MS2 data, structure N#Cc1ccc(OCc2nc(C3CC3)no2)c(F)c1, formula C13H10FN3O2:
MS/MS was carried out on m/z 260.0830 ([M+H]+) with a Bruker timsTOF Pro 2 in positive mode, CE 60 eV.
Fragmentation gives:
74.0147:44
75.0229:374
93.0135:183
95.0300:280
96.0265:65
99.0122:225
100.0184:999
117.0225:112
120.0249:435
148.0301:184
